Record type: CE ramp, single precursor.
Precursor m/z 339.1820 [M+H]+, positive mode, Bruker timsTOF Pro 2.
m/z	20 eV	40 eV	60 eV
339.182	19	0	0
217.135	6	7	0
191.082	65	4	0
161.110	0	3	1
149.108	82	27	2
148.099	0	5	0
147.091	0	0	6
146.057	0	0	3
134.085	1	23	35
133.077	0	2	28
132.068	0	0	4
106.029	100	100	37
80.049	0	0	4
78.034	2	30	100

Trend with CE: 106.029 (C6H4NO+) dominant early, 78.034 (C5H4N+) dominant late.
1. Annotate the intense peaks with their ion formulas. 191.082 C10H11N2O2+; 149.108 C9H13N2+; 134.085 C8H10N2+; 133.077 C8H9N2+; 106.029 C6H4NO+; 78.034 C5H4N+
2. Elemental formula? C19H22N4O2
3. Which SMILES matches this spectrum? c12ccccc1N(C)CCN2C(=O)CCCNC(=O)c1cccnc1
